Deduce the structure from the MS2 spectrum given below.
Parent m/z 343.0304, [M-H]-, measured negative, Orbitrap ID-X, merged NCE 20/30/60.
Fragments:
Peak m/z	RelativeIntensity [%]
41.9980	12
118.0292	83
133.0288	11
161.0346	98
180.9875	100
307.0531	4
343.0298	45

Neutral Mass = 344.0386
Fragments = 307.0531 C17H11N2O2S-, 180.9875 C9H6ClS-, 161.0346 C8H5N2O2-, 118.0292 C7H4NO-, 41.9980 CNO-
Formula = C17H13ClN2O2S
Groups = amide; phenol; benzene ring; thiophene; aryl chloride
Smiles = Cc1ccc2c(Cl)c(C(=O)NN=Cc3cccc(O)c3)sc2c1
